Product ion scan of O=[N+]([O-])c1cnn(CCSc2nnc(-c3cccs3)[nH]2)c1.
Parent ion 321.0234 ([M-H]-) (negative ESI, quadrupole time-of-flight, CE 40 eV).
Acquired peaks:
112.016 999 C3H2N3O2-
181.985 425 C6H4N3S2-
150.013 103 C6H4N3S-
208.000 32 C8H6N3S2-
CCS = 171.8
